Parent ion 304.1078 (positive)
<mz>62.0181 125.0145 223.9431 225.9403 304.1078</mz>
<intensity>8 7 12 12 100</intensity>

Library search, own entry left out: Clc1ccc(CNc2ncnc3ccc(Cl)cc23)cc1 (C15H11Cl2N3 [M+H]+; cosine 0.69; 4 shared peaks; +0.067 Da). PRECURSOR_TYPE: [M+H]+. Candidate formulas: C18H13N3O2 (-0.8 ppm), C11H13N9S (-3.1 ppm), C12H24Cl2FNS (+4.8 ppm); 25 CHNOPSFCl formulas within 5 ppm. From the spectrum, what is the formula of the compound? C18H13N3O2. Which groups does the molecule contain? methoxy, benzene ring, pyridine. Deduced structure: COc1ccc(-c2cc3c(=O)[nH]c4ccccc4c3nn2)cc1. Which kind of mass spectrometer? Orbitrap ID-X. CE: NCE 20%.
